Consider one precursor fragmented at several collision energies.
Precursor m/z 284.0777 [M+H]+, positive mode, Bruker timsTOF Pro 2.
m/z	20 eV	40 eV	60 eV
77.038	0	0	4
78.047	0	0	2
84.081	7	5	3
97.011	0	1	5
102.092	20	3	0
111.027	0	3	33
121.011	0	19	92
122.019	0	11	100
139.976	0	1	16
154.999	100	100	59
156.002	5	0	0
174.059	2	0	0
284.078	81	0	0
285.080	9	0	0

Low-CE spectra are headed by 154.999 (C7H7S2+); high-CE spectra are headed by 122.019 (C7H6S+).
Which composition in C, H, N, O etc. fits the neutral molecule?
C13H17NO2S2
Structure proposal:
O=C(C1SCCc2sccc21)N1CCCC(O)C1
